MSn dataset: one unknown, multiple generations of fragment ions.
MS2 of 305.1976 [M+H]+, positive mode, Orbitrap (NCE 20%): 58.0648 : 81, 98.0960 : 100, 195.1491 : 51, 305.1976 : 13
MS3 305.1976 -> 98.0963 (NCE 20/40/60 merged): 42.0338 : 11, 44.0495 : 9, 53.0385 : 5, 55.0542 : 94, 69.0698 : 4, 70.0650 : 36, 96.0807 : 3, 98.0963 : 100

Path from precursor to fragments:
C16H25N4O2+ -(C10H13N3O2)-> C6H12N+
1. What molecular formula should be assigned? C16H24N4O2
2. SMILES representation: Cc1cnc(OC2CCN(CC3CC(=O)N(C)C3)CC2)nc1
